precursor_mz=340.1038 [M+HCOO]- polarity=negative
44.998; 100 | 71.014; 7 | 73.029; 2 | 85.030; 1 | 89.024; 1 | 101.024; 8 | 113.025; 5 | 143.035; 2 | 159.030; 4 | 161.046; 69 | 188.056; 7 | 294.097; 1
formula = C14H17NO6
class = Organic oxygen compounds > Organooxygen compounds > Carbohydrates and carbohydrate conjugates
smiles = N#CC(OC1OC(CO)C(O)C(O)C1O)c1ccccc1
name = Prulaurasin
reported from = Passiflora edulis, Sambucus nigra and 55 more
instrument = Orbitrap ID-X
collision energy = NCE 20%
